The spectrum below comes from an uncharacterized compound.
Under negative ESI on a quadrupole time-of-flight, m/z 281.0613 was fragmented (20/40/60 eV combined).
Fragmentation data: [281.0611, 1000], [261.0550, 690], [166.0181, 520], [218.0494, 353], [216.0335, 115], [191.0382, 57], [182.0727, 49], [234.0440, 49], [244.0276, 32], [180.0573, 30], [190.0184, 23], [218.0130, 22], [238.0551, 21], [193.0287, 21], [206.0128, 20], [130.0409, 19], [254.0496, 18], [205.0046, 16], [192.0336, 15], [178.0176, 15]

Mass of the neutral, [M-H]- basis: 281.0613 + 1.0073 = 282.0686 Da
Mass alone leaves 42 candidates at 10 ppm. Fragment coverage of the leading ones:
C9H15FN2O5S 0.0 ppm, 96%
C12H12ClFN4O +0.7 ppm, 97%
C7H9F3N6O3 -0.9 ppm, 93%
C11H12FN4O2P +1.4 ppm, 100%
Fragment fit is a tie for C12H12ClFN4O and C11H12FN4O2P. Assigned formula C12H12ClFN4O (+0.7 ppm, RDBE 8).
Breaking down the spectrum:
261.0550 C12H10ClN4O-, loss of hydrogen fluoride (FH)
244.0276 C12H7ClN3O-, loss of FH4N
234.0440 C11H9ClN3O-, loss of CH2FN
218.0494 C11H9ClN3-, loss of CH2FNO
216.0335 C11H7ClN3-, loss of CH4FNO
191.0382 C10H8ClN2-, loss of C2H3FN2O
182.0727 C11H8N3-, loss of CH3ClFNO
166.0181 C7H5ClN3-, loss of C5H6FNO
Substructures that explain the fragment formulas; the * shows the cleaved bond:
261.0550 *C1CC(C(N)=O)N(c2ncc(Cl)c(C)c2C#N)C1
244.0276 *C(=O)C1CC(*)CN1c1ncc(Cl)c(C)c1C#N
218.0494 *C1CC(*)N(c2ncc(Cl)c(C)c2C#N)C1
216.0335 *C1CC(*)N(c2ncc(Cl)c(C)c2C#N)C1
Match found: C12H12ClFN4O / c1(C#N)c(N2CC(F)CC2C(N)=O)ncc(Cl)c1C
